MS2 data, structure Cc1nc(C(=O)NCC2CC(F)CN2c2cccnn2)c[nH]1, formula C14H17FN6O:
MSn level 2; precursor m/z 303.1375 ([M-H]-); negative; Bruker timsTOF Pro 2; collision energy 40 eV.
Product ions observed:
mass_to_charge <- c(81.0463, 93.0470, 94.0419, 106.0406, 120.0570, 124.0511, 150.0668, 188.0841)
RelativeIntensity <- c(100, 5, 85, 9, 42, 63, 44, 7)
Collision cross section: 176.1
